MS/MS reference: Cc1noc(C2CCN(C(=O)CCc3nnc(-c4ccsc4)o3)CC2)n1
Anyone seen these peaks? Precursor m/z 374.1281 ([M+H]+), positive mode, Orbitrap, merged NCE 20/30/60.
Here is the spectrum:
strong (>30%): 207.022 [C9H7N2O2S+] 136.022
medium (5-30%): 374.128 [C17H20N5O3S+] 110.990 109.011 137.017 [C6H5N2S+] 110.006 165.012 [C7H5N2OS+] 168.113 [C8H14N3O+]
weak (<5%): 55.018 [C3H3O+] 153.012 [C6H5N2OS+] 84.081 [C5H10N+] 151.032 [C7H7N2S+] 70.029 [C3H4NO+]
